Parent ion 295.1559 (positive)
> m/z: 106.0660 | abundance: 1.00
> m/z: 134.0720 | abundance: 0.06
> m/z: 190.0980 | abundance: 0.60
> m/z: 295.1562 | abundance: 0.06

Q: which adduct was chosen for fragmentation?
[M+H]+
Theoretical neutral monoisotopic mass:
294.1481
Molecular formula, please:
C17H18N4O
Can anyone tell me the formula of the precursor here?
C17H19N4O+
Deduced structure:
c1cccc2c1nc(NC(=O)CC)n2CCc1ccccn1
Instrument:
Bruker timsTOF Pro 2
Which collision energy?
20 eV
Collision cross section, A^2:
167.2
